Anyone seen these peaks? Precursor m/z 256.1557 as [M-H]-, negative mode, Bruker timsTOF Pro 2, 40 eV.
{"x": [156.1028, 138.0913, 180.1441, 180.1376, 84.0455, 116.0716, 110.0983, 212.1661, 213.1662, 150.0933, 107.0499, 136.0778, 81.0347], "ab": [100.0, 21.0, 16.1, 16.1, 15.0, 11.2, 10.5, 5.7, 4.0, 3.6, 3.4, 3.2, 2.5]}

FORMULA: C13H23NO4
NAME: 3-[1-(2-methoxybutanoyl)piperidin-2-yl]propanoic acid
SMILES: CCC(OC)C(=O)N1CCCCC1CCC(=O)O
